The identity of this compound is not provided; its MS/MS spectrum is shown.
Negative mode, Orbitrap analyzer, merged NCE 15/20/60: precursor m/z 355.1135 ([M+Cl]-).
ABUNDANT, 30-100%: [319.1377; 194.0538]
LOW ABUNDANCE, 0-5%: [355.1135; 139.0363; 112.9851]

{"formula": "C16H18F2N4O", "smiles": "O=C(CCC1CCNC1)Nc1cc(-c2cc(F)cc(F)c2)[nH]n1"}
